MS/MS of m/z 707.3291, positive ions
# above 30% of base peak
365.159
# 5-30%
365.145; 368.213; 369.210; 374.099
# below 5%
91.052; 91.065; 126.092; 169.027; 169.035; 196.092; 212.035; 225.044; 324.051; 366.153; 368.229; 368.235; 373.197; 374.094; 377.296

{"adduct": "[2M+Na]+", "neutral_mass": "342.1692", "formula": "C18H22N4O3", "smiles": "C(c1ccccc1)n1cc(NC(=O)NC2CCC(C(=O)O)CC2)cn1", "instrument": "Bruker timsTOF Pro 2", "collision_energy": "20/40/60 eV combined"}
